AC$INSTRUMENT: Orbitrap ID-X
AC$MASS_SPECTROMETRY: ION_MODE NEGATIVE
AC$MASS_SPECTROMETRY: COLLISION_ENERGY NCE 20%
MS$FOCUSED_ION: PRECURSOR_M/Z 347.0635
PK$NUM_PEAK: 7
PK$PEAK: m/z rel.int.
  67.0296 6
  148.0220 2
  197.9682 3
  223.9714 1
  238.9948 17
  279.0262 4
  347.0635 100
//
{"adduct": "[M-H]-", "formula": "C15H16N4O2S2", "smiles": "O=S(=O)(NC1CC(Cn2cccn2)C1)c1cnc2ccsc2c1"}
